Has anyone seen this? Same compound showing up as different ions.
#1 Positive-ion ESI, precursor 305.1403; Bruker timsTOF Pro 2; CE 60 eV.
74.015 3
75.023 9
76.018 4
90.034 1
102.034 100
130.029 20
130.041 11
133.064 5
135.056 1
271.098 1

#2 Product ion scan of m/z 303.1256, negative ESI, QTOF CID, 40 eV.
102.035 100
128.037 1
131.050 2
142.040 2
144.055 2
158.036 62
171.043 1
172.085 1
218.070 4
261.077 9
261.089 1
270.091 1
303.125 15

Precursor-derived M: 304.1330 from 305.1403 as [M+H]+, 304.1329 from 303.1256 as [M-H]-.
{"formula": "C18H16N4O", "fragments": "from the [M+H]+ precursor, 130.041 C7H4N3+; 130.029 C8H4NO+; 102.034 C7H4N+; 75.023 C6H3+", "smiles": "CCCn1c(NC(=O)c2ccc(C#N)cc2)nc2ccccc21"}
